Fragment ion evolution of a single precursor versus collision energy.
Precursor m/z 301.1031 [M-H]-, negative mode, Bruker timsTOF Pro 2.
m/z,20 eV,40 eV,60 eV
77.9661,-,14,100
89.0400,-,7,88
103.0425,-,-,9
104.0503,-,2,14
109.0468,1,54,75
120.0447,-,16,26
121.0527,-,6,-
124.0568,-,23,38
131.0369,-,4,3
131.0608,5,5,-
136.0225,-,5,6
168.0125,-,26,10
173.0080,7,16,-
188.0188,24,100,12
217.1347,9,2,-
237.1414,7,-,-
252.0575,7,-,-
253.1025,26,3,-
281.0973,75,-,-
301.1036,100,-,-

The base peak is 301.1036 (C13H18FN2O3S-) when the collision energy is low and 77.9661 (NO2S-) when it is high.
1. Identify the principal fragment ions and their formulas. 281.0973 C13H17N2O3S-, 188.0188 C7H7FNO2S-, 173.0080 C7H6FO2S-, 168.0125 C7H6NO2S-, 109.0468 C7H6F-, 89.0400 C7H5-, 77.9661 NO2S-
2. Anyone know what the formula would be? C13H19FN2O3S
3. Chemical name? 2-ethyl-2-(2-fluoro-6-methylbenzenesulfonamido)butanamide
4. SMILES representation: CCC(CC)(NS(=O)(=O)c1c(C)cccc1F)C(N)=O
